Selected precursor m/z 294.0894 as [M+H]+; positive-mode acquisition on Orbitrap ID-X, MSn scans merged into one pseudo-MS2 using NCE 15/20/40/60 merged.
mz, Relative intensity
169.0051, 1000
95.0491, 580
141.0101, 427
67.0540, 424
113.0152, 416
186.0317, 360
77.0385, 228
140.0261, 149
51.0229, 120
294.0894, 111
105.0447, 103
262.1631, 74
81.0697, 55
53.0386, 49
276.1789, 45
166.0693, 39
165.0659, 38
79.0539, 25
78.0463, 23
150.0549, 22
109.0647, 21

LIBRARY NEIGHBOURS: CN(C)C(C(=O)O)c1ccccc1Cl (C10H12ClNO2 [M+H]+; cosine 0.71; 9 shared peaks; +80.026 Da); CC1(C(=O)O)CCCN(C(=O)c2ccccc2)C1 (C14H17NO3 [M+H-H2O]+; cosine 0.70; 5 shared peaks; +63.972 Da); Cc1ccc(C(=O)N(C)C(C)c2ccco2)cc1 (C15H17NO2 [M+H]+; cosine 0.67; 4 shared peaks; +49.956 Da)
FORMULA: C15H16ClNO3
FRAGMENTS: 169.0051 C8H6ClO2+; 141.0101 C7H6ClO+; 95.0491 C6H7O+
DIAGNOSTIC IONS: 77.0385 = phenyl
RDBE: 8
SMILES: O=C(CC1C=CCC1)NC(C(=O)O)c1ccc(Cl)cc1
